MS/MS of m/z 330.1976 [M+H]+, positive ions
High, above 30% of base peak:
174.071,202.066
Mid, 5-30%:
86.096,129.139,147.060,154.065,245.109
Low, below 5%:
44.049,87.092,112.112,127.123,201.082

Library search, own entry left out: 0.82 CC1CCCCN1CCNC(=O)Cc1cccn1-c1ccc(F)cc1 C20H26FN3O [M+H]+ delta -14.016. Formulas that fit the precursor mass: C19H24FN3O (-0.1 ppm), C11H26ClF2N7 (-0.9 ppm), C11H28FN5O3S (+1.9 ppm), C22H23N3 (+3.4 ppm), C14H24F5N3 (+3.9 ppm); 10 CHNOPSFCl formulas within 5 ppm. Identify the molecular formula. C19H24FN3O. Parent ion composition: C19H25FN3O+. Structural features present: amide; tertiary amine; benzene ring; piperazine; aryl fluoride. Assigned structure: CCCN1CCN(C(=O)Cc2cccn2-c2ccc(F)cc2)CC1. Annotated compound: 2-[1-(4-FLUOROPHENYL)-1H-PYRROL-2-YL]-1-(4-PROPYLPIPERAZIN-1-YL)ETHAN-1-ONE. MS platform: Orbitrap ID-X. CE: 60% (normalized).
